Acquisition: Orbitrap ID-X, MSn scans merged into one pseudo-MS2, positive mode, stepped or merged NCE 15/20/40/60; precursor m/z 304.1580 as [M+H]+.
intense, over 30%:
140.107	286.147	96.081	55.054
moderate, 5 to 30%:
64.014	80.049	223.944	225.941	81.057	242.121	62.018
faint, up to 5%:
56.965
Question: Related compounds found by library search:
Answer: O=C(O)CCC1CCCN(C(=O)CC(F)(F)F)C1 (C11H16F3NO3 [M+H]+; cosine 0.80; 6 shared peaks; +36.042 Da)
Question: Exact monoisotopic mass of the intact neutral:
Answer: 303.1504
Question: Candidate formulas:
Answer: C12H19F2N5O2 (+0.1 ppm), C14H25NO4S (+1.0 ppm), C14H23ClFN3O (-2.1 ppm), C15H21N5S (-3.4 ppm), C11H23F2NO6 (+4.6 ppm); 11 CHNOPSFCl formulas within 5 ppm
Question: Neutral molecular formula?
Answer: C14H25NO4S
Question: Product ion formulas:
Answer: 286.147 C14H24NO3S+, 140.107 C8H14NO+, 96.081 C6H10N+
Question: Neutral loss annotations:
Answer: H2O (water) to 286.147
Question: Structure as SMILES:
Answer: O=C(O)CCC1CCCN(S(=O)(=O)CCC2CCC2)C1
